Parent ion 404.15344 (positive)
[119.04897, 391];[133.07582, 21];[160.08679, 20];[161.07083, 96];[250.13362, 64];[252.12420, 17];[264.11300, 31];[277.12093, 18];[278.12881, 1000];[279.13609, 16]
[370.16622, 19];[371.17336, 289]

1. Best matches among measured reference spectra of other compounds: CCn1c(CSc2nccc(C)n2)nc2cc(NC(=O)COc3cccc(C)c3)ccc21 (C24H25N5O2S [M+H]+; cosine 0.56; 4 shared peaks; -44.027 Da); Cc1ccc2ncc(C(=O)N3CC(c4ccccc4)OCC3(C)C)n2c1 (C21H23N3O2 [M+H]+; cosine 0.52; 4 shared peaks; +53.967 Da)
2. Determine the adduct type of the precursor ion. [M+H]+
3. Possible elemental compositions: C14H31ClN3O4PS (+0.1 ppm), C22H21N5OS (-1.3 ppm), C11H23F2N7O5S (+3.0 ppm), C12H22N9O5P (-4.9 ppm); 63 CHNOPSFCl formulas within 5 ppm
4. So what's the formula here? C22H21N5OS
5. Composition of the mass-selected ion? C22H22N5OS+
6. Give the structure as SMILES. Cc1ccc(C(=O)Nc2ccc3c(c2)nc(CSc2nccc(C)n2)n3C)cc1
7. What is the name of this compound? 4-methyl-N-(1-methyl-2-{[(4-methyl-2-pyrimidinyl)sulfanyl]methyl}-1H-benzimidazol-5-yl)benzamide
8. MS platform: Orbitrap ID-X
9. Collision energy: NCE 45
